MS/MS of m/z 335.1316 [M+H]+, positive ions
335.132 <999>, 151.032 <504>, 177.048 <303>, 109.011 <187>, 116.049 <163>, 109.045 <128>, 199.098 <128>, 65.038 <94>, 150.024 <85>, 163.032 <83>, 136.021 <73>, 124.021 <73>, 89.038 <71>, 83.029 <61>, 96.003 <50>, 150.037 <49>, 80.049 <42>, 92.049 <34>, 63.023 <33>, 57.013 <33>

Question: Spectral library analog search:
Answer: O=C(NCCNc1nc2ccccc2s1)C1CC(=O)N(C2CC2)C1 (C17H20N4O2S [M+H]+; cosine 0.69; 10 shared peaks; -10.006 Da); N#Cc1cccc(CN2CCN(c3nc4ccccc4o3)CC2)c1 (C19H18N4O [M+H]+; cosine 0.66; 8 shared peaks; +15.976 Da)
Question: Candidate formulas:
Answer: C10H24ClFN4O3S (+0.5 ppm), C11H14N10O3 (-2.1 ppm), C19H18N4S (-2.7 ppm), C8H23FN6O3S2 (-4.1 ppm); 33 CHNOPSFCl formulas within 5 ppm
Question: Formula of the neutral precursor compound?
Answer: C19H18N4S
Question: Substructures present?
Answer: tertiary amine; nitrile; benzene ring; piperazine; thiazole
Question: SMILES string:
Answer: N#Cc1ccc(CN2CCN(c3nc4ccccc4s3)CC2)cc1
Question: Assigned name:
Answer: 4-{[4-(1,3-benzothiazol-2-yl)piperazin-1-yl]methyl}benzonitrile
Question: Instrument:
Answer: Orbitrap ID-X, MSn scans merged into one pseudo-MS2
Question: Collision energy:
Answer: NCE 20/40/45/60 merged
